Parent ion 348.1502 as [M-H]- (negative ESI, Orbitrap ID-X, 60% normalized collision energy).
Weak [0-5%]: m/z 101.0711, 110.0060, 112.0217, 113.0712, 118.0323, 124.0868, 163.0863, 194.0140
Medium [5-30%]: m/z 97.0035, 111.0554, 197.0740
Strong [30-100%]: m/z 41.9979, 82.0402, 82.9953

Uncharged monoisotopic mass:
349.1572
Formulas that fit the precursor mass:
C14H17F2N9 (-0.1 ppm), C16H23N5O2S (+0.7 ppm), C11H26F3N5S2 (-2.0 ppm); 26 CHNOPSFCl formulas within 5 ppm
Give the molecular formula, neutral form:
C16H23N5O2S
Assigned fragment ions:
41.9979 CNO-
Inferred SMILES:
N(Cc1cccs1)C(=O)C(CC)NC(=O)Nc1ccnn1CCC
